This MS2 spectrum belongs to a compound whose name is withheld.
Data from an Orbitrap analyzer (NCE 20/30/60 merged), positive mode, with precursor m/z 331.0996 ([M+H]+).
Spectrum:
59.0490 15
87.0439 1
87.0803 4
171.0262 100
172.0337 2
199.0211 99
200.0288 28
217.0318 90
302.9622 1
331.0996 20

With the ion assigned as [M+H]+, the free molecule has mass 331.0996 - 1.0073 = 330.0923.
41 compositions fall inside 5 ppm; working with C18H18O4S (-0.8 ppm; RDBE 10).
Taking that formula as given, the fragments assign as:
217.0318 C12H9O2S+, loss of C6H10O2
200.0288 C12H8OS+, loss of C6H11O3
199.0211 C12H7OS+, loss of C6H12O3
171.0262 C11H7S+, loss of C7H12O4
59.0490 C3H7O+, loss of C15H12O3S
Taken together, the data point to ethyl 2-methyl-2-[(5-oxidodibenzo[b,d]thien-4-yl)oxy]propanoate (C18H18O4S; CCOC(=O)C(C)(C)Oc1cccc2c3ccccc3[s+]([O-])c12).
